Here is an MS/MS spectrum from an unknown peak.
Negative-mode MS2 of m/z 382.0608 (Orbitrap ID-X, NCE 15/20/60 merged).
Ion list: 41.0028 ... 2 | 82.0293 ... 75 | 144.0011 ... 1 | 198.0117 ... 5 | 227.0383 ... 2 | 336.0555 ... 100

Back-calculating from [M+HCOO]-, 382.0608 - 44.9982 yields a neutral mass of 337.0626 Da.
46 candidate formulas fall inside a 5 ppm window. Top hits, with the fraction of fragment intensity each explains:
C11H12ClN9S +0.3 ppm, 100%
C15H13ClFN3O3 -1.0 ppm, 100%
C14H5F2N9 -3.0 ppm, 100%
C16H8F5N3 -3.7 ppm, 100%
Coverage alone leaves C15H13ClFN3O3 and C14H5F2N9 tied. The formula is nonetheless C15H13ClFN3O3 (-1.0 ppm, RDBE 10).
Can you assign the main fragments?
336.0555 C15H12ClFN3O3-, loss of formic acid from the adduct (CH2O2)
82.0293 C4H4NO-, loss of C12H10ClFN2O4
Substructures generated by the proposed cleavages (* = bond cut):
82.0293 *c1cc(C)on1
It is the C15H13ClFN3O3 compound drawn as Cc1cc(C(=O)N2CC(C(=O)Nc3ccc(F)c(Cl)c3)C2)no1.
